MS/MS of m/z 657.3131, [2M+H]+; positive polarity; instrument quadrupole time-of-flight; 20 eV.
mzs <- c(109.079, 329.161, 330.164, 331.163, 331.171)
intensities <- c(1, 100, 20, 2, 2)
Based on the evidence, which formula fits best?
C17H20N4O3
What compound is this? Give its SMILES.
COc1ccc(-c2noc(CCc3c(C)n[nH]c3C)n2)cc1OC
